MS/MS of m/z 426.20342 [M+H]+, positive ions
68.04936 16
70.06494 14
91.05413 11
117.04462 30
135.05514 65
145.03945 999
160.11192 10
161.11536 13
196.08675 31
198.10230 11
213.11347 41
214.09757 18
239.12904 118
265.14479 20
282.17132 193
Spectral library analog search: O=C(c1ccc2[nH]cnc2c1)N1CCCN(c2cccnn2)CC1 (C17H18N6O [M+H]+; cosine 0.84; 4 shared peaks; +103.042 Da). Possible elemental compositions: C24H23N7O (-0.6 ppm), C20H34ClF2NO2S (-1.3 ppm), C18H28ClF4N5 (-1.9 ppm), C21H29F2N3O2S (+3.0 ppm), C18H28ClN7O3 (+4.5 ppm); 58 CHNOPSFCl formulas within 5 ppm. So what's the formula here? C24H23N7O. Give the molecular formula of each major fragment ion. 282.17132 C16H20N5+, 239.12904 C14H15N4+, 145.03945 C8H5N2O+. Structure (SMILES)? O=C(c1ccc2nc[nH]c2c1)N1CCN(c2nc(-c3ccccn3)nc3c2CCC3)CC1. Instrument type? Orbitrap ID-X. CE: NCE 60.
